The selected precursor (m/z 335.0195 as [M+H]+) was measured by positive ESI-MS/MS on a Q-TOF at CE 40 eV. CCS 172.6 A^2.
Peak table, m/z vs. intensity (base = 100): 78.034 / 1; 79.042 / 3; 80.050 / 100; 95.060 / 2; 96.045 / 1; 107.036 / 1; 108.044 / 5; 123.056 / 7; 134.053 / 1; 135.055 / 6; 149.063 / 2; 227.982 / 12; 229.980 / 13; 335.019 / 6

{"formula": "C15H12BrFN2O", "fragments": "227.982 C9H8BrFN+; 123.056 C6H7N2O+; 80.050 C5H6N+", "smiles": "O=C(c1ccncc1)N1CCc2c(Br)ccc(F)c2C1"}
